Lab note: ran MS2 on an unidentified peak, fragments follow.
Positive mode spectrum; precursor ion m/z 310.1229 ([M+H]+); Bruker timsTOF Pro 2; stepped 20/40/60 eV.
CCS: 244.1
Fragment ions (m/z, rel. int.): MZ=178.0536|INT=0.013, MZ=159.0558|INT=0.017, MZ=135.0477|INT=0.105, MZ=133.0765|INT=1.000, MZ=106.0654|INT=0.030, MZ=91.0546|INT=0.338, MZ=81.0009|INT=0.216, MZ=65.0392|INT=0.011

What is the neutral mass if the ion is [M+H]+? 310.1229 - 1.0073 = 309.1156 Da.
Formula: C14H19N3O3S, +2.9 ppm, RDBE 7 (one of 37 candidates at 10 ppm).
So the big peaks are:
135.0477 C5H11O2S+, loss of C9H9N3O
133.0765 C8H9N2+, loss of C6H11NO3S
91.0546 C7H7+, loss of C7H13N3O3S
81.0009 CH5O2S+, loss of C13H15N3O
Everything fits Cc1ccc(-c2noc(NC(C)CCS(C)(=O)=O)n2)cc1, a C14H19N3O3S molecule.
